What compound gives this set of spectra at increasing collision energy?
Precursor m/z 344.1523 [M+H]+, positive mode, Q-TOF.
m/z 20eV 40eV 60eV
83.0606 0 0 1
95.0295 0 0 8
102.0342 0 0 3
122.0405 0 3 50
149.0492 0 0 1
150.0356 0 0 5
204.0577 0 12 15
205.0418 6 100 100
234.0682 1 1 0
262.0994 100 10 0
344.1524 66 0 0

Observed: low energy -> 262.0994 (C13H13FN3O2+) base peak; high energy -> 205.0418 (C10H6FN2O2+) base peak.
FORMULA	C17H18FN5O2
NAME	1-(2-fluorophenyl)-4-hydroxy-N-[3-(2-methyl-1H-imidazol-1-yl)propyl]-1H-pyrazole-3-carboxamide
SMILES	Cc1nccn1CCCNC(=O)c1nn(-c2ccccc2F)cc1O
